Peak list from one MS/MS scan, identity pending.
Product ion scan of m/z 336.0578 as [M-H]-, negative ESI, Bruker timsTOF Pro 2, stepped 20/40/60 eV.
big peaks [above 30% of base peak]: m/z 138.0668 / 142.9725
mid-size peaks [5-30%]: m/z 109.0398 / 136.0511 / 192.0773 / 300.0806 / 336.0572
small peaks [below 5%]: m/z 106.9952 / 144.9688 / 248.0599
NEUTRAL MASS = 337.0652
PRECURSOR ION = C15H15ClN3O2S-
FRAGMENTS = 192.0773 C9H10N3O2-, 142.9725 C6H4ClS-, 138.0668 C6H8N3O-, 136.0511 C6H6N3O-, 109.0398 C5H5N2O-
FORMULA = C15H16ClN3O2S
RDBE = 9
GROUPS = amide; thioether; benzene ring; pyrimidine; aryl chloride
SMILES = Cc1cc(=O)[nH]c(CNC(=O)C(C)Sc2ccccc2Cl)n1
